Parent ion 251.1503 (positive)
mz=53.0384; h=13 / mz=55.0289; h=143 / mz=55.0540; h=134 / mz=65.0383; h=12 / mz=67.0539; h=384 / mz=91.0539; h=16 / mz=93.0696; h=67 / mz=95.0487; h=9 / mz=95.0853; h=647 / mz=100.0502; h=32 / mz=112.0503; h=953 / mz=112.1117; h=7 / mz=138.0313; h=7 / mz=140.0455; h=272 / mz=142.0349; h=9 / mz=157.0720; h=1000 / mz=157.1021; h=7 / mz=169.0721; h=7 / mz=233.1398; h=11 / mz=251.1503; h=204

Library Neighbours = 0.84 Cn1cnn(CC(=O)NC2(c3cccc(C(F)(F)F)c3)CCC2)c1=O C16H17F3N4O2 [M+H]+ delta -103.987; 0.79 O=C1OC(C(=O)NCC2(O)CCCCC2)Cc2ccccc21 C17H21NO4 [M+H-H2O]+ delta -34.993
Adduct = [M+H-H2O]+
Candidate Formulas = C12H20N4O3 (+0.2 ppm), C10H22F2N4S (+1.0 ppm), C7H21ClN8O (+3.4 ppm), C9H21FN4O4 (-4.1 ppm)
Formula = C12H20N4O3
Fragments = 157.0720 C5H9N4O2+; 140.0455 C5H6N3O2+; 112.0503 C4H6N3O+; 100.0502 C3H6N3O+; 95.0853 C7H11+; 93.0696 C7H9+; 67.0539 C5H7+; 55.0540 C4H7+
Smiles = Cn1cnn(CC(=O)NCC2(O)CCCCC2)c1=O
Instrument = Orbitrap ID-X
Collision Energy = stepped or merged NCE 20/30/60
